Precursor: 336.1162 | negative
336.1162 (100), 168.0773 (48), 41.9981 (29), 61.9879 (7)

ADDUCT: [M-H]-
CANDIDATE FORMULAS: C21H20ClNO (+0.4 ppm), C13H22Cl2FN5 (-0.5 ppm), C16H17F2N3O3 (-1.0 ppm), C11H17F6N3O2 (+2.9 ppm); 31 CHNOPSFCl formulas within 5 ppm
FORMULA: C16H17F2N3O3
FRAGMENTS: 168.0773 C7H10N3O2-; 41.9981 CNO-
SMILES: c1ccc(F)c(F)c1CCC(=O)N1CCCC(c2n[nH]c(=O)o2)C1
INSTRUMENT: Orbitrap ID-X
COLLISION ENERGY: 20% (normalized)
